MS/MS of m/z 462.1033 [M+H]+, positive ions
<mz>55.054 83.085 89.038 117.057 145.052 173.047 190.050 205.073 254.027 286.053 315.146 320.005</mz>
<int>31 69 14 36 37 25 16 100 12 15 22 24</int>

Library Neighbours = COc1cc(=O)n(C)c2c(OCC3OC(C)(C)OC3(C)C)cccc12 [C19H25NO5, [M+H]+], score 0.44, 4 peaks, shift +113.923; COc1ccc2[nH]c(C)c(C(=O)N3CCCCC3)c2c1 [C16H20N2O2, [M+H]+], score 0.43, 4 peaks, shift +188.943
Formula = C22H23NO6S2
Groups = ester; amide; methoxy; sulfonamide; benzene ring; furan; thiophene
Smiles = COC(=O)c1c(C)oc2ccc(N(C(=O)C3CCCCC3)S(=O)(=O)c3cccs3)cc12
Instrument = Orbitrap ID-X, MSn scans merged into one pseudo-MS2
Collision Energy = NCE 20/30/40/60 merged
